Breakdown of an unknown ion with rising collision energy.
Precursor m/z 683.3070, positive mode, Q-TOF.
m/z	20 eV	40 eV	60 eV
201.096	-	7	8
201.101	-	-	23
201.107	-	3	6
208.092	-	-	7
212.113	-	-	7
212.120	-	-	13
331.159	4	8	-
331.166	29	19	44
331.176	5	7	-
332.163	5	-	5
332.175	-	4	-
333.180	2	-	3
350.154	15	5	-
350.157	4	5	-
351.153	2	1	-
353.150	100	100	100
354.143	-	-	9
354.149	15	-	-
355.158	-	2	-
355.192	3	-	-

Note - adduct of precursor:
[2M+Na]+
Which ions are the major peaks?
353.150 C19H18N6Na+; 212.120 C13H14N3+
Formula:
C19H18N6
Proposed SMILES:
N#Cc1cccnc1NC1CCc2nnc(Cc3ccccc3)n2C1
